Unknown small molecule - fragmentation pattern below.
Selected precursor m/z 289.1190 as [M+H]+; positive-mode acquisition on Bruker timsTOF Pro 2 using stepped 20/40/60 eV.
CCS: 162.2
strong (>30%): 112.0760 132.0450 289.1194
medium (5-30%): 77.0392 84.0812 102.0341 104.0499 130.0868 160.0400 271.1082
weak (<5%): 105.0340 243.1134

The [M+H]+ assignment implies a neutral mass of 289.1190 - 1.0073 = 288.1117 Da.
37 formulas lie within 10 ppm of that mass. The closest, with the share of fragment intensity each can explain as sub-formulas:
C8H16N8O2S +0.1 ppm, 81%
C15H16N2O4 +2.5 ppm, 100%
C13H18F2N2OS +3.2 ppm, 86%
C9H17N6O3P +6.1 ppm, 90%
C8H13FN8O3 +7.8 ppm, 99%
Tied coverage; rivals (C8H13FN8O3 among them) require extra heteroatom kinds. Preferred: C15H16N2O4, +2.5 ppm, RDBE 9.
Key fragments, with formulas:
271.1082 C15H15N2O3+, loss of water (H2O)
160.0400 C9H6NO2+, loss of C6H11NO2
132.0450 C8H6NO+, loss of C7H11NO3
112.0760 C6H10NO+, loss of C9H7NO3
84.0812 C5H10N+, loss of C10H7NO4; tetrahydropyridinium (piperidine type)
Rough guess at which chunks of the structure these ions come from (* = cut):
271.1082 *C(=O)C1CCCN(C(=O)Cc2noc3ccccc23)C1
160.0400 *C(=O)Cc1noc2ccccc12
132.0450 *Cc1noc2ccccc12
84.0812 *C1CCCN(*)C1
Answer: C15H16N2O4, O=C(O)C1CCCN(C(=O)Cc2noc3ccccc23)C1
